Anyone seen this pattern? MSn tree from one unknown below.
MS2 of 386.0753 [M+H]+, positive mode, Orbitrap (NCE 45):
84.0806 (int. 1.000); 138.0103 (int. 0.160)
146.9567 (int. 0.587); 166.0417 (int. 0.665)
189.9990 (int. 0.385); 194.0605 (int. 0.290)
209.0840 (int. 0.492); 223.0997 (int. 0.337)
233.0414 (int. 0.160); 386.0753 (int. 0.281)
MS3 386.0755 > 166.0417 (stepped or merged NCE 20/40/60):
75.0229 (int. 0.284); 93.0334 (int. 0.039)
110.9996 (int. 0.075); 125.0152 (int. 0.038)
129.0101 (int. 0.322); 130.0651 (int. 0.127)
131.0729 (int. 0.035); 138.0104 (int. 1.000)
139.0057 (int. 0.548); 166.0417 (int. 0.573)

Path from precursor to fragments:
C16H21ClN3O2S2+ -(C7H12N2O2S2)-> C9H9ClN+
Formula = C16H20ClN3O2S2
Smiles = O=S(=O)(NCCN1CCN(c2ccc(Cl)cc2)CC1)c1cccs1
